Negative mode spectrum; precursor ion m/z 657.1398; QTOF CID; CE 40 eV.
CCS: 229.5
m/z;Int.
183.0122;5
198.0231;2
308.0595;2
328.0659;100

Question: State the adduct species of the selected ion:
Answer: [2M-H]-
Question: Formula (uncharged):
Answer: C14H16FNO5S
Question: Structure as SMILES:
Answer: O=C(O)C(F)C1CCN(S(=O)(=O)c2cccc3c2OCC3)C1
